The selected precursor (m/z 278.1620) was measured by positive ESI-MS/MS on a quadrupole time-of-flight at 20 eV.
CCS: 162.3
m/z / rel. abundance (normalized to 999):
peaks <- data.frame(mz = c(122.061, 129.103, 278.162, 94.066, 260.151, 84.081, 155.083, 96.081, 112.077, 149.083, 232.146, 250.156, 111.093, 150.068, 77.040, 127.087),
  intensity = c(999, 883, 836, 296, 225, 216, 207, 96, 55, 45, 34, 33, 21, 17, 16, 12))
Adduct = [M+H]+
Neutral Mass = 277.1539
Formula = C13H19N5O2
Groups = amide; lactam
Smiles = O=C(NC1CCCCNC1=O)C1CCc2[nH]nnc2C1
